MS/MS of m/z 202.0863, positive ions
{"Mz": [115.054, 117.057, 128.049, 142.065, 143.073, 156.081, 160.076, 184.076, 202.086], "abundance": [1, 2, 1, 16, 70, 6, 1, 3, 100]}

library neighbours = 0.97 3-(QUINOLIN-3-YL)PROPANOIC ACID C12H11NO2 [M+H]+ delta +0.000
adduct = [M+H]+
candidate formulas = C12H11NO2 (+0.2 ppm), C4H13ClFN5O (-1.2 ppm), C5H11N7S (-3.2 ppm), C7H14F3NS (-4.4 ppm); 5 CHNOPSFCl formulas within 5 ppm
formula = C12H11NO2
neutral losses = CH2O2 (formic acid (or H2O + CO)) to 156.081, C2H4O2 (acetic acid) to 142.065
rdbe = 8
name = 3-(quinolin-7-yl)propanoic acid
smiles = O=C(O)CCc1ccc2cccnc2c1
instrument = Orbitrap ID-X
collision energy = stepped or merged NCE 15/20/45/60
